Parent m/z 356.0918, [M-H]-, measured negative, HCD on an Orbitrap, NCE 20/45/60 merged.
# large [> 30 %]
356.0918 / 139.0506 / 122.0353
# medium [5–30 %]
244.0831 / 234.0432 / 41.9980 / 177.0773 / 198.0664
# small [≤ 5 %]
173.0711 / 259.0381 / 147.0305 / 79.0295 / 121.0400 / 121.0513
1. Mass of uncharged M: 357.0993
2. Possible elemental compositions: C17H16ClN5O2 (-0.5 ppm), C12H21FNO8P (+0.5 ppm), C11H21Cl2F4N3O (-2.0 ppm); 46 CHNOPSFCl formulas within 5 ppm
3. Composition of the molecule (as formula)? C17H16ClN5O2
4. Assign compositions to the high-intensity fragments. 244.0831 C11H10N5O2-; 234.0432 C11H9ClN3O-; 41.9980 CNO-
5. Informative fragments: 41.9980 = cyanate
6. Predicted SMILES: Cc1cc(NC(=O)c2ccccc2Cl)n(-c2nc(=O)c(C)c(C)[nH]2)n1
